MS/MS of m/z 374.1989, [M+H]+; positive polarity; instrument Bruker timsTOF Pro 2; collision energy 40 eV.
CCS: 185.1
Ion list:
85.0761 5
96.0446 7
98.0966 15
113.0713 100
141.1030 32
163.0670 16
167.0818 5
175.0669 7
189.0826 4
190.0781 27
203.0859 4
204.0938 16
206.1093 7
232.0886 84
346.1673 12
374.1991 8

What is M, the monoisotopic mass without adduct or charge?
373.1914
Parent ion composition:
C19H25FN5O2+
Dominant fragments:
232.0886 C12H11FN3O+, 141.1030 C7H13N2O+, 113.0713 C5H9N2O+
Label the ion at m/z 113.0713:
C5H9N2O+
Lost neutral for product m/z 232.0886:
C7H14N2O
Determine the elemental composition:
C19H24FN5O2
Degree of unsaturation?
10
Substructure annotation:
amide; tertiary amine; aniline nitrogen; nitrile; benzene ring; piperazine; pyrrolidine
Structure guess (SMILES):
CN(C)C1CCN(C(=O)C(=O)N2CCN(c3ccc(F)cc3C#N)CC2)C1
